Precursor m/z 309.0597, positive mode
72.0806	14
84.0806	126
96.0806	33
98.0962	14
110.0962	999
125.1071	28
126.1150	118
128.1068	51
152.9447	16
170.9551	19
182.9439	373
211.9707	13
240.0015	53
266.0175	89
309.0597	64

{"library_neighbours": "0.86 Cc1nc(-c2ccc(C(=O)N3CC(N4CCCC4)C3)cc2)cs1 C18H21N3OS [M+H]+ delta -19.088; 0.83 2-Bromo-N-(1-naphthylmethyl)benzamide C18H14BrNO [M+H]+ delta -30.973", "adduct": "[M+H]+", "neutral_mass": "308.0524", "formula": "C14H17BrN2O", "fragments": "266.0175 C12H13BrNO+, 240.0015 C10H11BrNO+, 182.9439 C7H4BrO+, 126.1150 C7H14N2+, 110.0962 C7H12N+, 96.0806 C6H10N+, 84.0806 C5H10N+", "smiles": "O=C(c1ccccc1Br)N1CC(N2CCCC2)C1", "instrument": "Orbitrap ID-X", "collision_energy": "NCE 30%"}
